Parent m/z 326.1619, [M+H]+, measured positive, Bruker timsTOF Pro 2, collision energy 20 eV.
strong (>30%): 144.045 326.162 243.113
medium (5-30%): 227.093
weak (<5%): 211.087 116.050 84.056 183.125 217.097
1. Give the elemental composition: C17H19N5O2
2. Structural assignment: COC1CC(c2nncn2C)N(C(=O)c2cccc3cc[nH]c23)C1
